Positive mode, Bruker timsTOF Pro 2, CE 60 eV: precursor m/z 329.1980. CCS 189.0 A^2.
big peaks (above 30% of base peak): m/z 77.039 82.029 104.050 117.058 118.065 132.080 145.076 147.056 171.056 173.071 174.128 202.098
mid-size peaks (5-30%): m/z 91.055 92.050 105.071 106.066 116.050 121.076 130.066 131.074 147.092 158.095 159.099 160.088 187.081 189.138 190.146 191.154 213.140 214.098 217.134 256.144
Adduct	[M+H]+
Neutral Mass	328.1899
Precursor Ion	C18H25N4O2+
Fragments	174.128 C12H16N+, 132.080 C9H10N+, 118.065 C8H8N+, 117.058 C8H7N+, 104.050 C7H6N+
Diagnostic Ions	77.039 = phenyl
Formula	C18H24N4O2
Rdbe	9
Groups	aniline nitrogen, benzene ring, piperidine, pyrimidine
Smiles	CC1CCN(c2cccc(Nc3cc(=O)n(C)c(=O)n3C)c2)CC1
